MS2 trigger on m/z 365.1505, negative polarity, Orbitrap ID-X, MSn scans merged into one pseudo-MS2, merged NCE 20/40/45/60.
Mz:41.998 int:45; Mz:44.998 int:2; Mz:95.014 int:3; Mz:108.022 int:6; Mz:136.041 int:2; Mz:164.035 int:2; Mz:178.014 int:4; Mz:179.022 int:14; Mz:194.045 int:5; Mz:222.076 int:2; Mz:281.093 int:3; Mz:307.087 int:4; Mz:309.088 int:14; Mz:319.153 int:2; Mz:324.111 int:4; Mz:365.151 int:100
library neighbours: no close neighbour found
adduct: [M-H]-
candidate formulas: C21H22N2O4 (-0.5 ppm), C16H23ClN6O2 (+1.8 ppm), C10H24F2N4O8 (+4.3 ppm); 43 CHNOPSFCl formulas within 5 ppm
formula: C21H22N2O4
fragments: 309.088 C17H13N2O4-, 179.022 C8H5NO4-, 41.998 CNO-
class: Indoles and derivatives
smiles: COc1cc2c(cc1C(=O)NCCc1c[nH]c3ccccc13)OCCCO2
